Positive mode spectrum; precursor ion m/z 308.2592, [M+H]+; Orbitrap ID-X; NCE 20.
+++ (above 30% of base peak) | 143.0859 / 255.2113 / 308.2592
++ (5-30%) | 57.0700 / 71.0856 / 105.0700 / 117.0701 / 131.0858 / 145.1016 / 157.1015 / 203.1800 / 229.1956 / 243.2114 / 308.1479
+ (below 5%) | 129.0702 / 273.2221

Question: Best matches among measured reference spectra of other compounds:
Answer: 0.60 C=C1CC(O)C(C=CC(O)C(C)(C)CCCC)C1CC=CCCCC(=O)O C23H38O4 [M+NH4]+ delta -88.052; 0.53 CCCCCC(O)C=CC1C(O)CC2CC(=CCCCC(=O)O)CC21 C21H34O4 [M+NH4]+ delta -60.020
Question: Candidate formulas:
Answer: C12H33N7S (+0.4 ppm), C16H34FNO3 (-1.1 ppm), C19H33NO2 (+2.6 ppm)
Question: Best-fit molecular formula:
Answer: C19H33NO2
Question: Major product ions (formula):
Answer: 255.2113 C19H27+, 143.0859 C11H11+, 105.0700 C8H9+, 71.0856 C5H11+, 57.0700 C4H9+
Question: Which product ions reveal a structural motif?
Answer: 57.0700 = butyl cation
Question: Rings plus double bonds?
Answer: 4
Question: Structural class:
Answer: Organonitrogen compounds / Amines
Question: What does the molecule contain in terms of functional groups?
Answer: alcohol; primary amine; benzene ring; long alkyl chain
Question: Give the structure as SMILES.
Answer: CCCCCCCCc1ccc(CCC(N)(CO)CO)cc1
Question: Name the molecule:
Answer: Fingolimod
